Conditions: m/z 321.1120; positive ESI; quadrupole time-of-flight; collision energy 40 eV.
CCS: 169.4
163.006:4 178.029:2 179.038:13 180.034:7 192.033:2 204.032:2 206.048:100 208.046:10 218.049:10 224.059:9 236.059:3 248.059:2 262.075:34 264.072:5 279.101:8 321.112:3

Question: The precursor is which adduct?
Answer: [M+H]+
Question: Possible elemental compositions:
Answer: C15H17ClN4O2 (+2.2 ppm), C14H25O2PS2 (+4.3 ppm), C10H18Cl2N8 (+4.9 ppm), C18H21FS2 (-6.7 ppm); 70 CHNOPSFCl formulas within 10 ppm
Question: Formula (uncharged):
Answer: C15H17ClN4O2
Question: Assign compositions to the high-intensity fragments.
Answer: 262.075 C13H13ClN3O+, 218.049 C11H9ClN3+, 206.048 C10H9ClN3+
Question: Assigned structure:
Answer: CC(=O)NCC1CN(c2ccc3cc(Cl)cnc3n2)CCO1
Question: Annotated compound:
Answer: N-{[4-(6-chloro-1,8-naphthyridin-2-yl)morpholin-2-yl]methyl}acetamide
